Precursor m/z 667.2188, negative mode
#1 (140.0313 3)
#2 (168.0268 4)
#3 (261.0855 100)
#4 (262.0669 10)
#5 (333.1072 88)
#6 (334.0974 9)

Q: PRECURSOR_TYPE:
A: [2M-H]-
Q: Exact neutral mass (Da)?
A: 334.1129
Q: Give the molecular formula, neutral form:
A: C17H16F2N2O3
Q: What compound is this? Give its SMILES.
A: Cc1ccc(C(=O)N(CCC(=O)O)Cc2ccc(F)c(F)c2)cn1
Q: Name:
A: 3-{N-[(3,4-difluorophenyl)methyl]-1-(6-methylpyridin-3-yl)formamido}propanoic acid
Q: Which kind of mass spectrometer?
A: Bruker timsTOF Pro 2
Q: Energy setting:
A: stepped 20/40/60 eV
Q: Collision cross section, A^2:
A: 250.6
